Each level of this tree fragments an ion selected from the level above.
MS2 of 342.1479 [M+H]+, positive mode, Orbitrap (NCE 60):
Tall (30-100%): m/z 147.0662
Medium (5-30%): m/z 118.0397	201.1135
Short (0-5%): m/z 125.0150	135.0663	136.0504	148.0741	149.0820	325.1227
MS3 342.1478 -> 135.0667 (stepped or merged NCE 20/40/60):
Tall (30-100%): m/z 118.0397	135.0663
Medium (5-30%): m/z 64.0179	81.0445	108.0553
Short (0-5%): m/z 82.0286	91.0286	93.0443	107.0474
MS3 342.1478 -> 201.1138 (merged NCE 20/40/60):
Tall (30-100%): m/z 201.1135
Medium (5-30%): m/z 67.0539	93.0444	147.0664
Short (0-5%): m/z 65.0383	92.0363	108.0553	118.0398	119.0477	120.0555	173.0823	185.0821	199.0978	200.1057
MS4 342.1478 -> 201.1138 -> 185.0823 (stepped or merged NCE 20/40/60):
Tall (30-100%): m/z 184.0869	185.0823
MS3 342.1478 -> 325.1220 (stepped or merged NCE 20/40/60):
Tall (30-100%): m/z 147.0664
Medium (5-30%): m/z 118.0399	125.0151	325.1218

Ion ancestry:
C18H21ClN5+ -(C12H14ClN)-> C6H7N4+
C18H21ClN5+ -(C7H8ClN)-> C11H13N4+ -(CH4)-> C10H9N4+
C18H21ClN5+ -(H3N)-> C18H18ClN4+
Formula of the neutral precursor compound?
C18H20ClN5
What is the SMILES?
NC1(Cc2ccc(Cl)cc2)CCN(c2ncnc3[nH]ccc23)CC1
